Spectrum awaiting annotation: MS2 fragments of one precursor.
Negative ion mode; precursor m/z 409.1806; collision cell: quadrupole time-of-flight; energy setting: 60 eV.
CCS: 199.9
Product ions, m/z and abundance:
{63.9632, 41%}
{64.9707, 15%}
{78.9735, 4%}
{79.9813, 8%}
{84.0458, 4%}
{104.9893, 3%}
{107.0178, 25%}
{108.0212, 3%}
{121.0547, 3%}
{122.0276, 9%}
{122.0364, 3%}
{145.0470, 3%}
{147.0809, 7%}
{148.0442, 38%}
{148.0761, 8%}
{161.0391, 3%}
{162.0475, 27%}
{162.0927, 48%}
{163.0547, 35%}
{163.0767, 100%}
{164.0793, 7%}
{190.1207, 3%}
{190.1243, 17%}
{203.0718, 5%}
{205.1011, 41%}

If [M-H]- is correct, the neutral compound is 409.1806 + 1.0073 = 410.1879 Da.
Of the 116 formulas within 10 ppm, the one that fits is C20H30N2O5S (+0.8 ppm, RDBE 7).
Candidate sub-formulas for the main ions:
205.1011 C8H17N2O2S-, loss of C12H12O3
190.1243 C12H16NO-, loss of C8H13NO4S
163.0767 C10H11O2-, loss of C10H18N2O3S
163.0547 C5H11N2O2S-, loss of C15H18O3
162.0927 C10H12NO-, loss of C10H17NO4S
148.0442 C5H10NO2S-, loss of C15H19NO3
107.0178 C3H7O2S-, loss of C17H22N2O3
64.9707 HO2S-, loss of C20H28N2O3
63.9632 O2S-, loss of C20H29N2O3
Substructures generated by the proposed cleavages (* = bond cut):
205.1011 *N1CCC(NS(=O)(=O)CCC)CC1
163.0767 *Oc1cccc2c1OC(C)(C)C2
163.0547 *N1CCC(NS(*)(=O)=O)CC1
107.0178 *S(=O)(=O)CCC
Formula C20H30N2O5S - structure C1CC(NS(=O)(=O)CCC)CCN1C(=O)COc1cccc2c1OC(C)(C)C2.
